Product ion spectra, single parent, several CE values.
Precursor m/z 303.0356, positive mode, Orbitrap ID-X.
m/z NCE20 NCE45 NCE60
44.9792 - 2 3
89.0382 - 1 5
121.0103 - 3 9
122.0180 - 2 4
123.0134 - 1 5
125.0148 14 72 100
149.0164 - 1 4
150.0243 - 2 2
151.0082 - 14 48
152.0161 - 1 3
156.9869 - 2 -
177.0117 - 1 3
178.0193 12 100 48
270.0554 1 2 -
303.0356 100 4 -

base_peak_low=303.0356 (C15H12ClN2OS+); base_peak_high=125.0148 (C7H6Cl+)
1. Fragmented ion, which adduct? [M+H]+
2. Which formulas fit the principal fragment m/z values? 178.0193 C8H6N2OS+, 125.0148 C7H6Cl+
3. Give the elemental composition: C15H11ClN2OS
4. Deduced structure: Clc1cccc(CSc2ccc(-c3ccco3)nn2)c1
